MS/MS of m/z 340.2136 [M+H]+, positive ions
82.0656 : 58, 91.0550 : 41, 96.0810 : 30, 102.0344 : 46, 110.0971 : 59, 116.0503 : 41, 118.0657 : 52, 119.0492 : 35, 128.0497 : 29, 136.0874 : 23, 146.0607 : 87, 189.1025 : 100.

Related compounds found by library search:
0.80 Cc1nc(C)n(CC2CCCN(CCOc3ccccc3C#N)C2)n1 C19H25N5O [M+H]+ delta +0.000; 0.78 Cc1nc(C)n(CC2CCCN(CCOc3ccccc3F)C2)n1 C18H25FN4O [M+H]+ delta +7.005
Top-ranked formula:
C19H25N5O
MS2 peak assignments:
189.1025 C11H13N2O+; 146.0607 C9H8NO+; 118.0657 C8H8N+; 110.0971 C7H12N+; 82.0656 C5H8N+
Name:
4-(2-{3-[(3,5-dimethyl-1H-1,2,4-triazol-1-yl)methyl]piperidin-1-yl}ethoxy)benzonitrile
Give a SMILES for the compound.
Cc1nc(C)n(CC2CCCN(CCOc3ccc(C#N)cc3)C2)n1
Instrument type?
Bruker timsTOF Pro 2
Which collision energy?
60 eV
Collision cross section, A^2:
173.5
